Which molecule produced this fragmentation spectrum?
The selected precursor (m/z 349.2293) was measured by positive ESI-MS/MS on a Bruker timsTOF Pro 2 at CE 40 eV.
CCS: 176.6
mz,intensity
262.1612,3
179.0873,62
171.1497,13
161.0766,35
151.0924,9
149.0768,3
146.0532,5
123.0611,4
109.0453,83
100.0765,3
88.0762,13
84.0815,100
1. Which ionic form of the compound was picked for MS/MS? [M+H]+
2. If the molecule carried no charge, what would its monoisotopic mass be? 348.2213
3. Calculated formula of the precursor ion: C20H30FN2O2+
4. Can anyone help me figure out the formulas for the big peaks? 179.0873 C11H12FO+; 109.0453 C7H6F+; 84.0815 C5H10N+
5. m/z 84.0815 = C5H10N+
6. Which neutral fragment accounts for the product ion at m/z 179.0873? C9H18N2O
7. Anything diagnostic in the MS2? 109.0453 = fluorobenzyl; 100.0765 = methylene-morpholinium; 84.0815 = tetrahydropyridinium (piperidine type)
8. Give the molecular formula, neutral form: C20H29FN2O2
9. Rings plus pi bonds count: 7
10. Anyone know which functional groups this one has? amide, tertiary amine, benzene ring, piperidine, morpholine, aryl fluoride
11. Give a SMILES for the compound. CC(CC(=O)N1CCC(N2CCOCC2)CC1)Cc1cccc(F)c1
